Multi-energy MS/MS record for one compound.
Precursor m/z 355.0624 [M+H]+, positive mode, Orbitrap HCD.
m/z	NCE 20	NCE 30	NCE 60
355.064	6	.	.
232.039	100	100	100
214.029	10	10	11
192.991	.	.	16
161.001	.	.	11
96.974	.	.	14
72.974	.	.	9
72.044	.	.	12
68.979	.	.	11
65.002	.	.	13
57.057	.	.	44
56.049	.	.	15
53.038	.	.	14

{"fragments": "214.029 C7H8N3O3S+; 57.057 C3H7N+; 56.049 C3H6N+", "formula": "C14H15ClN4O3S", "smiles": "Cc1ccc(Cl)cc1NC(=O)c1cc2n(n1)CCN(C)S2(=O)=O"}
